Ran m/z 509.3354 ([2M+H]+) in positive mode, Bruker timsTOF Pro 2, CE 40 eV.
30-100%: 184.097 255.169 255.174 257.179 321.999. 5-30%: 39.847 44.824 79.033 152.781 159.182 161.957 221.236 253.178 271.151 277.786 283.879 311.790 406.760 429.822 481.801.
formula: C13H22N2O3
smiles: N(CC1CCCO1)C(=O)C1CC(=O)N(C(C)C)C1
